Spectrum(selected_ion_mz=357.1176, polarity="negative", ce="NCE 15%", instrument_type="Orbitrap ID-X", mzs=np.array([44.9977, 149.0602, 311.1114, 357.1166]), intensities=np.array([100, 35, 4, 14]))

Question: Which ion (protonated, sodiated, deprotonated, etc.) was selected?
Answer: [M+HCOO]-
Question: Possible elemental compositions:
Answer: C13H26Cl2N2S (+0.1 ppm), C13H19F3O5 (+3.0 ppm), C15H20O7 (-4.8 ppm), C11H25ClN4S2 (-4.9 ppm); 23 CHNOPSFCl formulas within 5 ppm
Question: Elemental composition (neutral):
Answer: C15H20O7
Question: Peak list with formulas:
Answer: 311.1114 C15H19O7-, 149.0602 C9H9O2-, 44.9977 CHO2-
Question: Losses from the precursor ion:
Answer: CH2O2 (formic acid from the adduct) to 311.1114
Question: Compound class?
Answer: Organooxygen compounds / Carbohydrates and carbohydrate conjugates
Question: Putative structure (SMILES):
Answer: OCC=Cc1ccc(OC2OC(CO)C(O)C(O)C2O)cc1
Question: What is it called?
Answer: p-Coumaryl alcohol 4-O-glucoside
